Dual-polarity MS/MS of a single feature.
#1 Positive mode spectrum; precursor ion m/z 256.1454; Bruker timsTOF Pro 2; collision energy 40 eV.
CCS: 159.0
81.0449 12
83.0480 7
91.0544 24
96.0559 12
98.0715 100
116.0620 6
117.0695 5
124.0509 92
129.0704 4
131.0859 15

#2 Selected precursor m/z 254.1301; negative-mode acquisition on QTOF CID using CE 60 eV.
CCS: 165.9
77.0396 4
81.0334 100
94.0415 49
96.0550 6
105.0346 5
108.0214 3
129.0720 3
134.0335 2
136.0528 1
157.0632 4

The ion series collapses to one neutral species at 255.1381 from 256.1454 as [M+H]+, 255.1374 from 254.1301 as [M-H]-.
1. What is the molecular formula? C15H17N3O
2. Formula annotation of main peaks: from the [M-H]- precursor, 108.0214 C4H2N3O-; 94.0415 C4H4N3-; 81.0334 C5H5O-; 77.0396 C6H5-
3. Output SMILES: Cn1nccc1NC(=O)CC1CC1c1ccccc1
4. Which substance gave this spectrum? N-(1-methyl-1H-pyrazol-5-yl)-2-[(1S,2R)-2-phenylcyclopropyl]acetamide
